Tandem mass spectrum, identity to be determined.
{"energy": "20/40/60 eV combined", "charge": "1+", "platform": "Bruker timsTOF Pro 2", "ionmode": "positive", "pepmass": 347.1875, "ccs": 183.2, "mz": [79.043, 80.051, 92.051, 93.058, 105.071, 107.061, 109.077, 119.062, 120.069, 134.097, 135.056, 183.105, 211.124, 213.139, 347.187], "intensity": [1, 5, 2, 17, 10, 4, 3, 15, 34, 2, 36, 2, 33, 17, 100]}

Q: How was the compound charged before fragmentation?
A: [M+H]+
Q: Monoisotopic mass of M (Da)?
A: 346.1794
Q: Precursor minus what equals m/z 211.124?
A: C7H8N2O
Q: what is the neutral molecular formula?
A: C21H22N4O
Q: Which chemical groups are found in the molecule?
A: urea; benzene ring; pyridine
Q: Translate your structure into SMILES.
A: O=C(NCc1ccncc1)N(CCc1ccccc1)Cc1ccncc1
